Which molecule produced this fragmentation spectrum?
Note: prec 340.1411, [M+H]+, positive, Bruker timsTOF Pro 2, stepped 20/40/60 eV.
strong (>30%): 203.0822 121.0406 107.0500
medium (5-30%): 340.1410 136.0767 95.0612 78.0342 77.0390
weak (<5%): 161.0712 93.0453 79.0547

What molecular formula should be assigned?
C17H17N5O3
Structure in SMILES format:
COc1ccccc1C(NC(=O)Nc1cccnc1)c1noc(C)n1
